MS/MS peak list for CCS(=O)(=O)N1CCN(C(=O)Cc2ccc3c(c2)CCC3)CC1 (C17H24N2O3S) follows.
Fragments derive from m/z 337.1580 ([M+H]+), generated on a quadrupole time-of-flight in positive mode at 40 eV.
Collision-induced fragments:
85.0770,8|86.0846,7|87.0927,3|91.0549,8|115.0548,2|
116.0626,4|129.0706,3|131.0863,100|179.0856,17
